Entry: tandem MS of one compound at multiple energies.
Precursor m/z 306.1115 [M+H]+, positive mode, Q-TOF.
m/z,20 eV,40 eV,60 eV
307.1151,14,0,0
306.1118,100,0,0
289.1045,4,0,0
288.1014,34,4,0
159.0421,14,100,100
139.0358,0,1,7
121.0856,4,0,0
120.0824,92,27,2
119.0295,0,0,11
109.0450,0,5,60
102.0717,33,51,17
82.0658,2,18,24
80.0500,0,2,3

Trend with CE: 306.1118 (C14H16F4NO2+) dominant early, 159.0421 (C8H6F3+) dominant late.
1. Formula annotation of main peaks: 288.1014 C14H14F4NO+; 159.0421 C8H6F3+; 120.0824 C5H11FNO+; 119.0295 C8H4F+; 109.0450 C7H6F+; 102.0717 C5H9FN+; 82.0658 C5H8N+
2. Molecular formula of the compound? C14H15F4NO2
3. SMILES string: O=C(Cc1cccc(C(F)(F)F)c1)N1CC(F)CC1CO
